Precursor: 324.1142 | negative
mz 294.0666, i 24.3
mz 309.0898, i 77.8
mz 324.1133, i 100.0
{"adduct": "[M-H]-", "formula": "C18H16FN3O2", "class": "Benzenoids > Phenol ethers > Anisoles", "smiles": "COc1cc2c(cc1OC)-c1[nH]nc(Nc3cccc(F)c3)c1C2", "instrument": "Orbitrap ID-X", "collision_energy": "NCE 20"}
